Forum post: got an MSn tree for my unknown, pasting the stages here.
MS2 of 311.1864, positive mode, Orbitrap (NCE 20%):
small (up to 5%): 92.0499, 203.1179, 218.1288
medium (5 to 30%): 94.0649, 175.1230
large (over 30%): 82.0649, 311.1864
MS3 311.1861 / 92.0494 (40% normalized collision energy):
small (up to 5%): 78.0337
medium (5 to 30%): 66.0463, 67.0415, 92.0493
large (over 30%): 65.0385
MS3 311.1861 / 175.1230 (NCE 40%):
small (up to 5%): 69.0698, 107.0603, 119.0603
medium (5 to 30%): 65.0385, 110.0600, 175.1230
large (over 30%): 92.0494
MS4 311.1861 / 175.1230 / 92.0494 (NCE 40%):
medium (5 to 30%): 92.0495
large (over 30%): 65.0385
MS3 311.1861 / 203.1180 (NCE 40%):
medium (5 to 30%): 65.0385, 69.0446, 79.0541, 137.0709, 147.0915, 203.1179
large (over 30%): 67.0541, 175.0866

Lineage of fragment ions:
C18H23N4O+, minus C12H17N3O gives C6H6N+
C18H23N4O+, minus C7H8N2O gives C11H15N2+, minus C5H9N gives C6H6N+
C18H23N4O+, minus C6H8N2 gives C12H15N2O+
ADDUCT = [M+H]+
FORMULA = C18H22N4O
SMILES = O=c1ccc(C2CC2)nn1C1CCN(Cc2cccnc2)CC1
